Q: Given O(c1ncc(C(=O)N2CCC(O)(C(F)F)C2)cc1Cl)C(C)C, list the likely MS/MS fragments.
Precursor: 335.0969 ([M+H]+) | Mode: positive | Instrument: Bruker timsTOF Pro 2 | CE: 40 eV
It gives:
{120.063 83 = C5H8F2N+; 127.991 93; 136.058 22 = C5H8F2NO+; 138.073 115 = C5H10F2NO+; 155.985 999; 158.001 137; 275.040 29 = C11H10ClF2N2O2+; 293.051 200 = C11H12ClF2N2O3+}
Collision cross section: 179.0
